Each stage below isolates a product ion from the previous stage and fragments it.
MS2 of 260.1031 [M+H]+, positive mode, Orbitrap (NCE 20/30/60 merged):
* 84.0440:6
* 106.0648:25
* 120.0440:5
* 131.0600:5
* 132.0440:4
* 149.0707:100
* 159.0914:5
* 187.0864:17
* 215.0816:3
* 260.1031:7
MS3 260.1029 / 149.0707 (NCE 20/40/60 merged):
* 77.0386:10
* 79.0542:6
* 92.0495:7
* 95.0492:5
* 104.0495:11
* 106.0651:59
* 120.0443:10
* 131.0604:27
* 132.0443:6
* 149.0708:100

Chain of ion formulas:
C13H14N3O3+, minus C5H5NO2 gives C8H9N2O+
formula	C13H13N3O3
smiles	Nc1ccc2c(c1)C(=O)N(C1CCC(=O)NC1=O)C2
